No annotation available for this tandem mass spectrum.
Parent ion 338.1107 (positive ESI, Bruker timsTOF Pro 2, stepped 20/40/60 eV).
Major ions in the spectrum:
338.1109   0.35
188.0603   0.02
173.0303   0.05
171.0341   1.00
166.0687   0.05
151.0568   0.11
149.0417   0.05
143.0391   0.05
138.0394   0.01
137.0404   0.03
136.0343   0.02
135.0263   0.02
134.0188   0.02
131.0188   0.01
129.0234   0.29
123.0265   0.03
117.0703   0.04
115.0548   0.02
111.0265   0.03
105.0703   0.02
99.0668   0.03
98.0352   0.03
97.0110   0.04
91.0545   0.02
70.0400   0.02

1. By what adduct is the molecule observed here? [M+H]+
2. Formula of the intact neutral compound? C14H19N5OS2
3. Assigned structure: CCC1c2ccsc2CCN1C(=O)CSc1nnc(N)n1C
